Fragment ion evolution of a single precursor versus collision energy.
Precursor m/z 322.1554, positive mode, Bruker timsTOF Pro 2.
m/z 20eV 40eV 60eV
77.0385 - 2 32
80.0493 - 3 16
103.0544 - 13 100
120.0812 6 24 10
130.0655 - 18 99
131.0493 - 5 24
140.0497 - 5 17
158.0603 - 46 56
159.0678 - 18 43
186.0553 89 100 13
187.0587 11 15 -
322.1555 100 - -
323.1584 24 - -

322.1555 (C19H20N3O2+) dominates at low energy and 103.0544 (C8H7+) at high energy.
1. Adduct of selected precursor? [M+H]+
2. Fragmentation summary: 186.0553 C11H8NO2+; 159.0678 C10H9NO+; 158.0603 C10H8NO+; 140.0497 C10H6N+; 130.0655 C9H8N+; 120.0812 C8H10N+; 103.0544 C8H7+; 80.0493 C5H6N+
3. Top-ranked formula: C19H19N3O2
4. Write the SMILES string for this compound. Cc1nc(-c2ccco2)ccc1C(=O)N1CCCC1c1ccc[nH]1
